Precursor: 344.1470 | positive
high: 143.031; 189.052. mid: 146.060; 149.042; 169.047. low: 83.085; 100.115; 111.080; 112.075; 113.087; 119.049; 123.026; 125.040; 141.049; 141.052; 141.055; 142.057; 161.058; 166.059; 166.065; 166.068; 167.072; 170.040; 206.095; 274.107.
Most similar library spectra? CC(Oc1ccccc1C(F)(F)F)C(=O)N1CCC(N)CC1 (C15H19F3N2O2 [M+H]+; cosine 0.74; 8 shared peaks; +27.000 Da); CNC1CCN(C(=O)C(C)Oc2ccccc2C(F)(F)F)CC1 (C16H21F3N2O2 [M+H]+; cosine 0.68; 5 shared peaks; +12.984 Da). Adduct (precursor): [M+H-CH3OH]+. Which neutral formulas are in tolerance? C18H24F3NO4 (+0.5 ppm), C13H30FN3O4S2 (-0.6 ppm), C15H26ClN5O4 (-3.7 ppm), C11H27FN5O6P (-6.3 ppm), C16H22ClN9 (-7.3 ppm); 77 CHNOPSFCl formulas within 10 ppm. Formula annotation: C18H24F3NO4. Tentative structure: COC(=O)C(C)(C)C(C)(C)NC(=O)C(C)Oc1ccccc1C(F)(F)F. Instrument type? Bruker timsTOF Pro 2. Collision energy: 40 eV. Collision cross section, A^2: 168.8.
